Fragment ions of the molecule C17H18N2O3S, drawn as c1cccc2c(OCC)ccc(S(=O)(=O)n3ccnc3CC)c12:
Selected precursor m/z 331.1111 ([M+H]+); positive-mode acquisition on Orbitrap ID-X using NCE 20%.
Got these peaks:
<pre>
159.0440=4
171.0804=30
187.0753=44
189.0909=10
235.0424=100
331.1109=7
</pre>
